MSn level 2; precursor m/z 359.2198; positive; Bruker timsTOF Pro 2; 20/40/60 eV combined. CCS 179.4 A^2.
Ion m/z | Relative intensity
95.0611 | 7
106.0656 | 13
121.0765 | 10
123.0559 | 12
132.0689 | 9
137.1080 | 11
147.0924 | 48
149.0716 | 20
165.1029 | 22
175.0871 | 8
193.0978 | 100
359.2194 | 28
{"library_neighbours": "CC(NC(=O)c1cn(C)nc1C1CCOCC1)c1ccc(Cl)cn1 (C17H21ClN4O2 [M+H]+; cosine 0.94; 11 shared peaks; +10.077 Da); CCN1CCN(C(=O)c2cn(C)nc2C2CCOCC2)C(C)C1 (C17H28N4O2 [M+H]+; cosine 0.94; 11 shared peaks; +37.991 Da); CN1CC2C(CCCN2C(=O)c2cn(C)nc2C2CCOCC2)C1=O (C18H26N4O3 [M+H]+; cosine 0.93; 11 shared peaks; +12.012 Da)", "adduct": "[M+H]+", "formula": "C18H26N6O2", "groups": "amide, piperidine, pyrazole", "smiles": "Cn1cc(C(=O)N2CCCC(Cn3ccnn3)C2)c(C2CCOCC2)n1"}
